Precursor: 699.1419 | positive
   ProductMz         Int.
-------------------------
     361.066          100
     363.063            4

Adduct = [2M+Na]+
Formula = C15H18N2O3S2
Instrument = Bruker timsTOF Pro 2
Collision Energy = 40 eV
Ccs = 252.9
